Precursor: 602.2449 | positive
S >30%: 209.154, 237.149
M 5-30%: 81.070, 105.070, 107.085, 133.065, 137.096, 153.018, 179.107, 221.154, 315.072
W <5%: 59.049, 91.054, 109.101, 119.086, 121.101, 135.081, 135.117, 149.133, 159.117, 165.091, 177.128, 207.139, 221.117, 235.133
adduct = [M+NH4]+
neutral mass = 584.2105
candidate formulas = C30H43ClFO2PS2 (-0.7 ppm), C30H34F5O4P (-0.7 ppm), C27H36O14 (+1.0 ppm), C17H43Cl2N10O2PS2 (-2.7 ppm); 331 CHNOPSFCl formulas within 5 ppm
formula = C27H36O14
fragments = 237.149 C14H21O3+; 221.154 C14H21O2+; 209.154 C13H21O2+
class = Benzoic acids and derivatives
groups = ester, ketone, phenol, alcohol, glycoside, benzene ring
smiles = CC(C)(O)C=C1C(=O)C(C)(C)C(=O)C(C)(C)C1(O)OC1OC(COC(=O)c2cc(O)c(O)c(O)c2)C(O)C(O)C1O
instrument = Orbitrap ID-X
collision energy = merged NCE 15/20/60
